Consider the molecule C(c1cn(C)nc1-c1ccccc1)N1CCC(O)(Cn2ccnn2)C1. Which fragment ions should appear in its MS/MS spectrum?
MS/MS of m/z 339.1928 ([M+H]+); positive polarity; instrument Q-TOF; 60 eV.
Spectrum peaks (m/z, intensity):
dominant [above 30% of base peak]: m/z 103.0549, 115.0550, 127.0552, 130.0659, 144.0815, 171.0924
intermediate [5-30%]: m/z 77.0394, 116.0522, 117.0702, 140.0502, 142.0660, 143.0735, 154.0659, 155.0608, 156.0687
minor [below 5%]: m/z 170.0844
Collision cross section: 178.4
